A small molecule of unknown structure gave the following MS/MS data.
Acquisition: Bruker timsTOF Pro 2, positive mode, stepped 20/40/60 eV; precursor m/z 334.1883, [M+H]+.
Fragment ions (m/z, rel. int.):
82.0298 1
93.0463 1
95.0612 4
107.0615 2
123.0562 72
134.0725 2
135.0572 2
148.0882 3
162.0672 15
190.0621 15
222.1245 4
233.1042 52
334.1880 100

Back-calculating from [M+H]+, 334.1883 - 1.0073 yields a neutral mass of 333.1810 Da.
Candidates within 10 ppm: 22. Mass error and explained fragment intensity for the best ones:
C13H24FN5O4 -0.6 ppm, 100%
C16H23N5O3 +2.8 ppm, 100%
C11H24ClN9O +5.4 ppm, 100%
Fragment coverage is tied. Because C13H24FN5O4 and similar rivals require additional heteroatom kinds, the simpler C16H23N5O3 is chosen (+2.8 ppm; RDBE 8).
Observed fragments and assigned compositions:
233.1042 C11H13N4O2+, loss of C5H11NO
190.0621 C9H8N3O2+, loss of C7H16N2O
162.0672 C8H8N3O+, loss of C8H16N2O2
123.0562 C6H7N2O+, loss of C10H17N3O2
95.0612 C5H7N2+, loss of C11H17N3O3
Likely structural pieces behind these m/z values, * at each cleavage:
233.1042 *Cc1cn(C)nc1C(=O)N(C)Cc1ccon1
162.0672 *Cc1cn(C)nc1C(=O)N(C)C*
123.0562 *Cc1cn(C)nc1C(*)=O
95.0612 *Cc1cn(C)nc1*
Candidate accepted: COC1CCN(Cc2cn(C)nc2C(=O)N(C)Cc2ccon2)C1, C16H23N5O3.
